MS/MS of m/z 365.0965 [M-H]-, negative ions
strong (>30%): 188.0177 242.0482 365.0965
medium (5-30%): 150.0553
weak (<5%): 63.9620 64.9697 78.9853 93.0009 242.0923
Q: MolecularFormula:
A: C17H19FN2O4S
Q: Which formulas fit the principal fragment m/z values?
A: 242.0482 C10H12NO4S-; 64.9697 HO2S-
Q: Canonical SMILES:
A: COc1cccc(C(=O)NCCS(=O)(=O)NCc2ccc(F)cc2)c1
Q: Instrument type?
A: Orbitrap ID-X
Q: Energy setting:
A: NCE 20%
